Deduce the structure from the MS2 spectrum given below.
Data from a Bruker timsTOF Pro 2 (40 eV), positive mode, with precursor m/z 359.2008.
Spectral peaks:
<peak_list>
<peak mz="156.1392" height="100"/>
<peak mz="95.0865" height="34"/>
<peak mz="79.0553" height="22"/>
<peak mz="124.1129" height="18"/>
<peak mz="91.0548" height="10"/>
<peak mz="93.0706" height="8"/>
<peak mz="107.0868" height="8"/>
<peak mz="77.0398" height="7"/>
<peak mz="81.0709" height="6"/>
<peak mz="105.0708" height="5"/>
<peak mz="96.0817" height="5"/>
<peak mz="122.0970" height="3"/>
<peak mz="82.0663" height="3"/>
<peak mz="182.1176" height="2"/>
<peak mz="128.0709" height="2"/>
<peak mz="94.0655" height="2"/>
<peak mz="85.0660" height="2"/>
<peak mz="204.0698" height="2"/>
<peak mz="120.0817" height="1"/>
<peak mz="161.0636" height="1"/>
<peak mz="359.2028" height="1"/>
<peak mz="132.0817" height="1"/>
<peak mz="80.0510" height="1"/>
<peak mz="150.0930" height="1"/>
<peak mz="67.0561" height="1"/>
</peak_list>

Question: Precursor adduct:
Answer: [M+H]+
Question: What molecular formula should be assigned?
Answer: C17H30N2O4S
Question: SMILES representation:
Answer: COCC1(C2CCC2)CN(C(=O)NCCC2CCS(=O)(=O)CC2)C1
